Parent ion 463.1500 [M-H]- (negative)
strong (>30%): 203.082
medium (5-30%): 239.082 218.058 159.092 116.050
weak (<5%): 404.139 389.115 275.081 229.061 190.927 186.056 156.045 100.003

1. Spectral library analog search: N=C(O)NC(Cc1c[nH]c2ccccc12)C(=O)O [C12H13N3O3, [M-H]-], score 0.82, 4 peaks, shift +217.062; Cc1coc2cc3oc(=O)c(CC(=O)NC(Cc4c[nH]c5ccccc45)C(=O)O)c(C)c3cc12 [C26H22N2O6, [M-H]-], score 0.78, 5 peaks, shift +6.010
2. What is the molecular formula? C25H24N2O7
3. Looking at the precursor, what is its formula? C25H23N2O7-
4. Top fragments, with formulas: 203.082 C11H11N2O2-; 159.092 C10H11N2-; 116.050 C8H6N-
5. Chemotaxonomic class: Organic acids and derivatives / Carboxylic acids and derivatives
6. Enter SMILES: COc1cc2oc(=O)c(CC(=O)NC(Cc3c[nH]c4ccccc34)C(=O)O)c(C)c2cc1OC
7. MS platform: Orbitrap ID-X
8. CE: 30% (normalized)
